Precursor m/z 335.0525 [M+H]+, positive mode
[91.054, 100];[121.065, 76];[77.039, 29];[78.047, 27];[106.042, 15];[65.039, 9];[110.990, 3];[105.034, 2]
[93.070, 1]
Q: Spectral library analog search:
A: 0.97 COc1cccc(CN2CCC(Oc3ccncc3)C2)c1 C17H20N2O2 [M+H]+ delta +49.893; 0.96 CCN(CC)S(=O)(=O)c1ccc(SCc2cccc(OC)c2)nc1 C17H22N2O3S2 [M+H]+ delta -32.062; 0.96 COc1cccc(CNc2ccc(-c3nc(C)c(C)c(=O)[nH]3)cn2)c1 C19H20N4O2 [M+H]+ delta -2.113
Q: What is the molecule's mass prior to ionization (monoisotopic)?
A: 334.0446
Q: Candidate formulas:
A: C15H14N2O3S2 (+1.9 ppm), C10H7ClN10O2 (+3.1 ppm), C10H14F4N2O2S2 (+5.8 ppm); 113 CHNOPSFCl formulas within 10 ppm
Q: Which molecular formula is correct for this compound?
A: C15H14N2O3S2
Q: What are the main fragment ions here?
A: 121.065 C8H9O+; 106.042 C7H6O+; 91.054 C7H7+; 78.047 C6H6+; 77.039 C6H5+
Q: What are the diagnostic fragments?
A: 91.054 = benzyl/tropylium, 77.039 = phenyl
Q: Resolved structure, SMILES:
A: COc1cccc(CS(=O)Cc2noc(-c3ccsc3)n2)c1
Q: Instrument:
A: Bruker timsTOF Pro 2
Q: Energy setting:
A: 60 eV
Q: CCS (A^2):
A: 166.5
